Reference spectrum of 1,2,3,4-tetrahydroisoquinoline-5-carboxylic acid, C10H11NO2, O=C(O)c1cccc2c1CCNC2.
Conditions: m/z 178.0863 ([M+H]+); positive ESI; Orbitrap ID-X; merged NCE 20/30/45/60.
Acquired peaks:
Peak m/z | 178.0861 | 117.0697 | 115.0539 | 86.0032 | 160.0755 | 106.9997 | 91.0539 | 142.0649
I | 100 | 57 | 38 | 31 | 19 | 19 | 18 | 9
annotation | C10H12NO2+ | C9H9+ | C9H7+ | - | C10H10NO+ | - | C7H7+ | C10H8N+
